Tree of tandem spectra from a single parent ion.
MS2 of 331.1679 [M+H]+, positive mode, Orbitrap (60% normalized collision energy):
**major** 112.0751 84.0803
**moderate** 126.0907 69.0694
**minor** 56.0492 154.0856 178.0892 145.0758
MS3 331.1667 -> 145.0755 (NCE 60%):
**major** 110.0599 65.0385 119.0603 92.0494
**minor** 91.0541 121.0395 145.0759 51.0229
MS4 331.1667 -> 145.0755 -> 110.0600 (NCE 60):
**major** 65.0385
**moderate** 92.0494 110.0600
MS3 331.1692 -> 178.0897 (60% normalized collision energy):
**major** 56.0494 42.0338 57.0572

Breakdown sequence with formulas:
C15H27N2O4S+ -(C6H18O4S)-> C9H9N2+
C15H27N2O4S+ -(C8H11NO2)-> C7H16NO2S+
Q: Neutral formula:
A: C15H26N2O4S
Q: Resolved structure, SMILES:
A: CC(=O)N1CCCC(C(=O)N2CCC(C)(C)S(=O)(=O)CC2)C1
